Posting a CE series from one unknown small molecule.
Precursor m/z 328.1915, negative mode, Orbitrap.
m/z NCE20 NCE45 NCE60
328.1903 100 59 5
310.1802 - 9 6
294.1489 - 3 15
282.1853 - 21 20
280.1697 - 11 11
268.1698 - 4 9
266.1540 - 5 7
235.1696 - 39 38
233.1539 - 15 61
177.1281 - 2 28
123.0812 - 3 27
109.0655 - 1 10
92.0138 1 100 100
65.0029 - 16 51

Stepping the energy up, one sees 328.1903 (C20H26NO3-) lose its lead to 92.0138 (C5H2NO-).
- Which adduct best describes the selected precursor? [M-H]-
- What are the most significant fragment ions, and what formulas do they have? 294.1489 C19H20NO2-; 282.1853 C19H24NO-; 280.1697 C19H22NO-; 235.1696 C15H23O2-; 233.1539 C15H21O2-; 177.1281 C12H17O-; 123.0812 C8H11O-; 109.0655 C7H9O-
- What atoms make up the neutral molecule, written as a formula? C20H27NO3
- Superclass/class: Estrane steroids
- SMILES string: CC12CCC3C(CCC45OC4C(O)=C(C#N)CC35C)C1CCC2O
- Annotated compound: Trilostane
